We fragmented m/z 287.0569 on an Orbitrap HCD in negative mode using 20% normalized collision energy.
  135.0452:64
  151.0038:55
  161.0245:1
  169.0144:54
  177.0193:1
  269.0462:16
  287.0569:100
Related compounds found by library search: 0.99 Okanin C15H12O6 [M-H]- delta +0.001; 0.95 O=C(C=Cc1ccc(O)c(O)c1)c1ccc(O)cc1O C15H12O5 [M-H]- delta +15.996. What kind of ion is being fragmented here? [M-H]-. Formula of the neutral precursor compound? C15H12O6. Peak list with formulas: 269.0462 C15H9O5-, 151.0038 C7H3O4-, 135.0452 C8H7O2-. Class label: Flavonoids. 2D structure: c1cc(O)c(O)c2c1C(=O)CC(c1ccc(O)c(O)c1)O2. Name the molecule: Isookanin.
